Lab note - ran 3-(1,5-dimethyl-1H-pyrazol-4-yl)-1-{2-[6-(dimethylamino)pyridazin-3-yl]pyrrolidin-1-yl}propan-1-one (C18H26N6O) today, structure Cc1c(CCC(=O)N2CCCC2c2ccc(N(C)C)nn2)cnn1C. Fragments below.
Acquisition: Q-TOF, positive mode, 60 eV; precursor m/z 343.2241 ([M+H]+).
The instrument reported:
INTENSE, above 30% of base peak:
161.095; 176.119 [C10H14N3+]; 133.078 [C8H9N2+]; 118.057; 132.069 [C8H8N2+]; 109.077 [C6H9N2+]; 131.061 [C8H7N2+]; 106.066 [C7H8N+]; 160.088 [C9H10N3+]; 164.119 [C9H14N3+]; 132.082
MODERATE, 5-30%:
124.088 [C6H10N3+]; 174.104 [C10H12N3+]; 91.055; 79.055; 146.072 [C8H8N3+]
CCS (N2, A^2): 175.9
